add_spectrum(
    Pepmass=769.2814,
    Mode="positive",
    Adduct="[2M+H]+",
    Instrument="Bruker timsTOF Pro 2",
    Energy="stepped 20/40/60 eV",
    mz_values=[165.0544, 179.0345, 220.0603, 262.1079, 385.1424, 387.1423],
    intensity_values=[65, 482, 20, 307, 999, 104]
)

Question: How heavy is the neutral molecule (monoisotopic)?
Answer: 384.1355
Question: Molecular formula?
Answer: C17H24N2O6S
Question: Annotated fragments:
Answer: 385.1424 C17H25N2O6S+, 262.1079 C14H16NO4+, 179.0345 C9H7O4+, 165.0544 C9H9O3+
Question: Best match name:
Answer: 2-{3-[4-(N-methylethanesulfonamido)piperidine-1-carbonyl]phenoxy}acetic acid
Question: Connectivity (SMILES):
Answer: C(=O)(O)COc1cccc(C(=O)N2CCC(N(C)S(=O)(=O)CC)CC2)c1
